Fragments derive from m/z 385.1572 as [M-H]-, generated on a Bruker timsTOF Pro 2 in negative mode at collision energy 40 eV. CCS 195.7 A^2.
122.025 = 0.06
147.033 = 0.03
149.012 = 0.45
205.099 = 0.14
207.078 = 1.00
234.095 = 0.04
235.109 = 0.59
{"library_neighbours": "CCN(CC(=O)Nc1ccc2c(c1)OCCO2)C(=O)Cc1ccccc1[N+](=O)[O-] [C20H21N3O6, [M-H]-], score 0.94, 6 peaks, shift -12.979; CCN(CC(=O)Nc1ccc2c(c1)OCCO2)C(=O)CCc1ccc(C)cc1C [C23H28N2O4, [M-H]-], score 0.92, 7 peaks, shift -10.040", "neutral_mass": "386.1642", "formula": "C21H23FN2O4", "fragments": "235.109 C12H15N2O3-; 234.095 C13H13FNO2-; 207.078 C10H11N2O3-; 205.099 C11H13N2O2-; 149.012 C7H3NO3-; 147.033 C8H5NO2-; 122.025 C6H4NO2-", "groups": "amide, benzene ring, aryl fluoride", "smiles": "CCN(CC(=O)Nc1ccc2c(c1)OCCO2)C(=O)CCc1ccc(F)cc1"}
